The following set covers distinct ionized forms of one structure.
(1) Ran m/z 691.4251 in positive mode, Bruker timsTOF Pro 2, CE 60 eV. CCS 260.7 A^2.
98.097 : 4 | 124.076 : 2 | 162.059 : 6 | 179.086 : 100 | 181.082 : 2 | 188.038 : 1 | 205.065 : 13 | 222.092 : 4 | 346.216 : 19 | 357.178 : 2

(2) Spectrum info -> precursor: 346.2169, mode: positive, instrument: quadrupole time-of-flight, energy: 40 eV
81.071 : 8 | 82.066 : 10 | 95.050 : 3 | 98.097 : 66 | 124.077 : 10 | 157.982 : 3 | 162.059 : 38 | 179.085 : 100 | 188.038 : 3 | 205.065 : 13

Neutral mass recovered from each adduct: 345.2089 from 691.4251 as [2M+H]+, 345.2096 from 346.2169 as [M+H]+.
Formula	C16H31N3O3S
Fragments	from the [2M+H]+ precursor, 162.059 C6H12NO2S+, 98.097 C6H12N+
Smiles	CC(CC1CCCCC1)NC(=O)N1CCC(CS(N)(=O)=O)CC1
